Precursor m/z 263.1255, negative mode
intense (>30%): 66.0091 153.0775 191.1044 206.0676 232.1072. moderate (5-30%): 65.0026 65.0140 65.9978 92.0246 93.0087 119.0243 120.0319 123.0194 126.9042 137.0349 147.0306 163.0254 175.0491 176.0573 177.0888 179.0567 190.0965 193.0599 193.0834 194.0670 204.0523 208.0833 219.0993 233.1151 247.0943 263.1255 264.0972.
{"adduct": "[M-H]-", "formula": "C11H16N6O2", "smiles": "C1CNCCN1c1nc2nc(COC)cc(=O)n2[nH]1", "instrument": "Orbitrap ID-X", "collision_energy": "60% (normalized)"}
